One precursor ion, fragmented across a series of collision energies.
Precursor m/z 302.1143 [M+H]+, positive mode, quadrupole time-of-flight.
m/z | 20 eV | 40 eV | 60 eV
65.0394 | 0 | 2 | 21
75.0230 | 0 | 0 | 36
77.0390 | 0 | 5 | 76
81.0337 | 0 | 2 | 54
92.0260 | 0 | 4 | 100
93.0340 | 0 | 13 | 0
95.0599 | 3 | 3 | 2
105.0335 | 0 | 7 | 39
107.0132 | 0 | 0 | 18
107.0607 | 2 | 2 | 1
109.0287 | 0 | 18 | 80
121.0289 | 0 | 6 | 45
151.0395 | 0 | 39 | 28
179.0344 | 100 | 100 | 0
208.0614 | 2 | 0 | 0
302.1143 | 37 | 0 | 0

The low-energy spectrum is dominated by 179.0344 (C9H7O4+), the high-energy spectrum by 92.0260 (C4H2N3+).
{"fragments": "179.0344 C9H7O4+, 151.0395 C8H7O3+, 121.0289 C7H5O2+, 105.0335 C7H5O+, 93.0340 C6H5O+, 92.0260 C4H2N3+, 77.0390 C6H5+, 75.0230 C6H3+", "formula": "C15H15N3O4", "smiles": "n1cc2c([nH]1)CCN(C(=O)c1cccc(OCC(=O)O)c1)C2", "name": "2-(3-{1H,4H,5H,6H,7H-pyrazolo[4,3-c]pyridine-5-carbonyl}phenoxy)acetic acid"}
